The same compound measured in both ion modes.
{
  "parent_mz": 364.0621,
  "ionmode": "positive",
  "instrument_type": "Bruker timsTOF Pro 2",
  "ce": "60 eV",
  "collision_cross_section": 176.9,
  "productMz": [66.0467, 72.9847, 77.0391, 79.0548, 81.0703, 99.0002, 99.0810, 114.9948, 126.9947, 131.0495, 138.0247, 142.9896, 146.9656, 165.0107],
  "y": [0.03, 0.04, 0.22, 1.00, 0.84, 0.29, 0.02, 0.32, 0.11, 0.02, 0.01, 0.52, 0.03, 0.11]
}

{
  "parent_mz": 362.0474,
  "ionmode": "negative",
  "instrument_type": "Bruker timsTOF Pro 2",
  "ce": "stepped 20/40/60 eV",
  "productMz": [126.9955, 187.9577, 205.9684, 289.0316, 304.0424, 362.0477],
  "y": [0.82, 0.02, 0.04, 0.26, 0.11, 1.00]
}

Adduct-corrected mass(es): 363.0548 from 364.0621 as [M+H]+, 363.0547 from 362.0474 as [M-H]-.
Question: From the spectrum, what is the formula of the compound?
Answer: C14H18ClNO6S
Question: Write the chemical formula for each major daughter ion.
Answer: from the [M+H]+ precursor, 165.0107 C9H6ClO+; 99.0002 C5H4Cl+; 81.0703 C6H9+; 79.0548 C6H7+; 77.0391 C6H5+
Question: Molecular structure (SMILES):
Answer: c1(Cl)ccc(OCC2CCCCO2)c(S(=O)(=O)NCC(=O)O)c1
Question: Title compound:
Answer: 2-{5-chloro-2-[(oxan-2-yl)methoxy]benzenesulfonamido}acetic acid
